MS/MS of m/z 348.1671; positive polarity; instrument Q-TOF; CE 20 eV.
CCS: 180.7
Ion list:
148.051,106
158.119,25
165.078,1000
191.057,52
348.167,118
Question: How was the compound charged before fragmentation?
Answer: [M+H]+
Question: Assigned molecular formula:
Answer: C16H21N5O4
Question: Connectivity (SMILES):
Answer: O=C(NCc1nc(-c2ccco2)n[nH]1)NC1CC(O)C12CCOCC2
Question: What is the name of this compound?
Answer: rac-1-{[3-(furan-2-yl)-1H-1,2,4-triazol-5-yl]methyl}-3-[(1R,3R)-3-hydroxy-7-oxaspiro[3.5]nonan-1-yl]urea
